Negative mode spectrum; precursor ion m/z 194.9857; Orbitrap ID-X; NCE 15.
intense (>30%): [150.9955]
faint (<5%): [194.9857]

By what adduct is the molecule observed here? [M-H]-. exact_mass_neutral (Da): 195.9927. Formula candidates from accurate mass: C9H5ClO3 (+1.3 ppm), C8H5O4P (+2.2 ppm), C7H7ClF2S (+2.4 ppm), C5H6FO5P (-3.6 ppm), C6H6ClFO4 (-4.5 ppm). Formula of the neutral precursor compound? C9H5ClO3. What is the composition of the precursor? C9H4ClO3-. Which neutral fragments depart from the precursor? CO2 (carbon dioxide) to 150.9955. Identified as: 3-Chlorobenzofuran-2-carboxylic acid. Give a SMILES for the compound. O=C(O)c1oc2ccccc2c1Cl.
